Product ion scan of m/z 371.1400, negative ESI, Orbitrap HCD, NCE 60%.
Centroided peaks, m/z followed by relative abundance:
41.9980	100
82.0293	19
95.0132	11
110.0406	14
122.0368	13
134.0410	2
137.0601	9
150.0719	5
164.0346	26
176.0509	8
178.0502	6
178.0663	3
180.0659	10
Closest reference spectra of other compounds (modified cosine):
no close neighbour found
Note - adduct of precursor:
[M-H]-
Formula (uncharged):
C20H21FN2O4
Predicted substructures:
amide, lactam, methoxy, benzene ring, aryl fluoride
Output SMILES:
COc1cc(OC)cc(C(=O)NCC2CC(=O)N(c3ccc(F)cc3)C2)c1
